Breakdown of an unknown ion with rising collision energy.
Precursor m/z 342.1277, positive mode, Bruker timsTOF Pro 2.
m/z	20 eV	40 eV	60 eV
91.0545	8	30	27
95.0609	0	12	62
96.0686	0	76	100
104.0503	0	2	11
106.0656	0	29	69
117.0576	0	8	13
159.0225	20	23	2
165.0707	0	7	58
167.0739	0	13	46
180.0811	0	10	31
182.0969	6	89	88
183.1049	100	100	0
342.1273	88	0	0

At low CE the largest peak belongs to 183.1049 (C13H13N+); by high CE, 96.0686 (C5H8N2+) is largest.
So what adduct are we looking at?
[M+H]+
Molecular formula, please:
C18H19N3O2S
Structure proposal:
Cc1n[nH]c(C)c1S(=O)(=O)Nc1ccccc1Cc1ccccc1
